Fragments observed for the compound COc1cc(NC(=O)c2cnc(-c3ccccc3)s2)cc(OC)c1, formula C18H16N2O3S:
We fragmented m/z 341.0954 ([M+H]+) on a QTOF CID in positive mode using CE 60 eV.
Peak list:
162.0382 100
104.0504 48
160.0224 37
121.0116 31
180.0665 24
149.0481 20
165.0434 18
77.0390 17
137.0480 12
120.0455 10
91.0548 9
138.0678 8
133.0154 8
122.0249 8
122.0373 8
164.0337 6
123.0443 6
109.0533 5
134.0248 5
121.0521 5
Collision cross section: 181.8
